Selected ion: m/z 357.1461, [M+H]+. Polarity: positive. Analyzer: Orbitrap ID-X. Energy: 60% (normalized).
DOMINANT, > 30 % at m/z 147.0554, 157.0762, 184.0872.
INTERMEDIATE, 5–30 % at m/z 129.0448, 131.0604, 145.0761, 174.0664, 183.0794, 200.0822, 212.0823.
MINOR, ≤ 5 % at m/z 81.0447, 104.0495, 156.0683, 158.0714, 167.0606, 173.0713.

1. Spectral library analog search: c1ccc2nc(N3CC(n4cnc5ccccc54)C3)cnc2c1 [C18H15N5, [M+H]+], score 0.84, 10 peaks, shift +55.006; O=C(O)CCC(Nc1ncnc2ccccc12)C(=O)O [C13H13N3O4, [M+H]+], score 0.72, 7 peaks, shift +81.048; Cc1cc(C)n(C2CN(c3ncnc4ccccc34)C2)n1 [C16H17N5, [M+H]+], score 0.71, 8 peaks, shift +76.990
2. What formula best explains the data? C20H16N6O
3. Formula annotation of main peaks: 212.0823 C12H10N3O+, 200.0822 C11H10N3O+, 184.0872 C11H10N3+, 174.0664 C9H8N3O+, 158.0714 C9H8N3+, 157.0762 C10H9N2+, 131.0604 C8H7N2+, 129.0448 C8H5N2+
4. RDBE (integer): 16
5. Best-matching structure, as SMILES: O=c1ccc(-c2ccncc2)nn1C1CN(c2cnc3ccccc3n2)C1
